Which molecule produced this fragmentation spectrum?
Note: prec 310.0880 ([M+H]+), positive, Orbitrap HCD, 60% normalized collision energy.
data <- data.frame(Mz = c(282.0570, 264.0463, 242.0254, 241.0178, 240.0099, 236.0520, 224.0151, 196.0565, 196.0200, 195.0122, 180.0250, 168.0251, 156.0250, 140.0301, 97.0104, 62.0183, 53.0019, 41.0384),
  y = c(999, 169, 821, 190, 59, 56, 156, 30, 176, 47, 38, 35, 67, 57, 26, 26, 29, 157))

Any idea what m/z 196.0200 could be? C9H4F2NO2+
What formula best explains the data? C15H13F2NO4
Propose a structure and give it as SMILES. CCOC(=O)c1cn2c3c(c(F)c(F)cc3c1=O)OCC2C
